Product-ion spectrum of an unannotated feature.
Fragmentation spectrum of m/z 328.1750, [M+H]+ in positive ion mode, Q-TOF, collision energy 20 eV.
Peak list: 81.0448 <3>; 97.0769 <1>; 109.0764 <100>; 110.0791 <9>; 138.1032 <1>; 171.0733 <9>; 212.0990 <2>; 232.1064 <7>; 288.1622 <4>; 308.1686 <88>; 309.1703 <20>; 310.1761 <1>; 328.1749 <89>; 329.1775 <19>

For [M+H]+ the neutral molecule weighs 328.1750 - 1.0073 = 327.1677.
With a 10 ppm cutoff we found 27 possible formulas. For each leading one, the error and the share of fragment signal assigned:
C12H21F4N5O -1.5 ppm, 76%
C15H20F3N5 +2.0 ppm, 83%
C10H23F2N7OS +7.5 ppm, 81%
C12H24F3N5S -8.3 ppm, 78%
Fragment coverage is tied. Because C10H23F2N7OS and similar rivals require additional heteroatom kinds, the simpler C15H20F3N5 is chosen (+2.0 ppm; RDBE 7).
Fragment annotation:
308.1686 C15H20F2N5+, loss of hydrogen fluoride (FH)
288.1622 C15H19FN5+, loss of F2H2
232.1064 C10H13F3N3+, loss of C5H8N2
171.0733 C8H9F2N2+, loss of C7H12FN3
109.0764 C6H9N2+, loss of C9H12F3N3
Fragmentation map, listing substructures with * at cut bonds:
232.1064 *CNCC1CCc2nc(C(F)(F)F)cn2C1
109.0764 *Cc1cnn(CC)c1
Identified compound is [(1-ethyl-1H-pyrazol-4-yl)methyl]({[2-(trifluoromethyl)-5H,6H,7H,8H-imidazo[1,2-a]pyridin-6-yl]methyl})amine; C15H20F3N5; CCn1cc(CNCC2CCc3nc(C(F)(F)F)cn3C2)cn1
